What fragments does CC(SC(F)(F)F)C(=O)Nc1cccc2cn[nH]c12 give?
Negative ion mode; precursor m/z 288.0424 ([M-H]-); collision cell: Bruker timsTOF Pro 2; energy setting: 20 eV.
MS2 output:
100.968: 100 <CF3S->
184.052: 62
186.067: 6 <C10H8N3O->
218.040: 85 <C10H8N3OS->
288.044: 38 <C11H9F3N3OS->
Collision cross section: 155.0
